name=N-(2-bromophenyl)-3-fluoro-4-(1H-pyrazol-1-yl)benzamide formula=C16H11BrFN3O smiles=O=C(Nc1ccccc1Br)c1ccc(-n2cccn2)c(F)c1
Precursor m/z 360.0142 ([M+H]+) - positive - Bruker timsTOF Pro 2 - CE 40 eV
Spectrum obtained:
mz,intensity
91.042,3
116.050,3
119.037,4
134.040,6
135.048,4
136.056,5
142.053,3
143.061,2
161.051,15
162.059,100
169.960,23
189.046,51
197.956,6
280.089,4
360.016,11
